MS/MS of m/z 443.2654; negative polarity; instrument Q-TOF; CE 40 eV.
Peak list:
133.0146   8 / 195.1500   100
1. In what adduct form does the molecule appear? [M+HCOO]-
2. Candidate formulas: C18H34F4N4O (+0.8 ppm), C13H32F2N10O2 (-1.5 ppm), C23H34N4O2 (-2.5 ppm), C18H40ClFN4S (+6.5 ppm); 38 CHNOPSFCl formulas within 10 ppm
3. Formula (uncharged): C23H34N4O2
4. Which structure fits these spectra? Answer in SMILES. CC(=O)N1CCN(C(=O)NCCN2c3ccccc3CC2C)CC12CCCCC2
